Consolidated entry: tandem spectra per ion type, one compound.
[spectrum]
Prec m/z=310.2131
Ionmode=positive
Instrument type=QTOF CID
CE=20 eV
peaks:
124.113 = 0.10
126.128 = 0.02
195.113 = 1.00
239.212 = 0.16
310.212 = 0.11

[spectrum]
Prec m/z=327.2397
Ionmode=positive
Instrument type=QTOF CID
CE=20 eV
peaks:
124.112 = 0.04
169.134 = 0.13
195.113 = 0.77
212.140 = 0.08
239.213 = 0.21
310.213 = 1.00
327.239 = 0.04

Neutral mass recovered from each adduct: 326.2324 from 310.2131 as [M+H-NH3]+, 326.2324 from 327.2397 as [M+H]+.
What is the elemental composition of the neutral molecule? C16H30N4O3. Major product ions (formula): from the [M+H]+ precursor, 310.213 C16H28N3O3+, 239.213 C14H27N2O+, 212.140 C10H18N3O2+, 195.113 C10H15N2O2+, 169.134 C9H17N2O+. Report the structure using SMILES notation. C1(C)CN(CC2CCN(C(C)C(=O)NC(N)=O)CC2)CC(C)O1.
